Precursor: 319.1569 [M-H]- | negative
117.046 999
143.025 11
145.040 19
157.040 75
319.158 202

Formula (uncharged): C19H20N4O. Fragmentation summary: 157.040 C9H5N2O-, 117.046 C7H5N2-. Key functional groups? amide; tertiary amine; nitrile; benzene ring; pyridine; piperidine. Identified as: N-(4-cyanophenyl)-2-[4-(pyridin-4-yl)piperidin-1-yl]acetamide. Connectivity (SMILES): N#Cc1ccc(NC(=O)CN2CCC(c3ccncc3)CC2)cc1. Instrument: Bruker timsTOF Pro 2. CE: 40 eV. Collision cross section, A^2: 186.2.
